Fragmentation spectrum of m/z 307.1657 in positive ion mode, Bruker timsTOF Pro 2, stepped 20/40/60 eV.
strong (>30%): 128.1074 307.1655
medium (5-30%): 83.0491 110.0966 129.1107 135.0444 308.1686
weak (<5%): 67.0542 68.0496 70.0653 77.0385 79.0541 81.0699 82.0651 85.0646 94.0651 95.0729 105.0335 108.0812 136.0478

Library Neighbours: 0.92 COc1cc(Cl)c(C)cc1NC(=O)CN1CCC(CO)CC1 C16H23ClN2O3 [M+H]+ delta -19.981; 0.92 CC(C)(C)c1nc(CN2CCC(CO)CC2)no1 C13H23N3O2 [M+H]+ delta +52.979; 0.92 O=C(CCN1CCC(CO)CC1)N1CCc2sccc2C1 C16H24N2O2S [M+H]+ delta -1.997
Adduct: [M+H]+
Neutral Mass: 306.1580
Formula: C16H22N2O4
Precursor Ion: C16H23N2O4+
Fragments: 135.0444 C8H7O2+, 128.1074 C7H14NO+, 110.0966 C7H12N+, 83.0491 C5H7O+, 77.0385 C6H5+
Diagnostic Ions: 77.0385 = phenyl
Smiles: O1COc2cccc(CNC(=O)CN3CCC(CO)CC3)c21
